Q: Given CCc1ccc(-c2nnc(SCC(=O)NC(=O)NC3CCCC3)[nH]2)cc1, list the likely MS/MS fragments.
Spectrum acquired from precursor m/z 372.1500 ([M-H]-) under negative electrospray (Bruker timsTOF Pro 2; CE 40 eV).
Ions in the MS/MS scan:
30-100%: 203.053 216.060 218.076 244.056
5-30%: 172.088 175.046 187.099 204.060 261.082
0-5%: 188.053
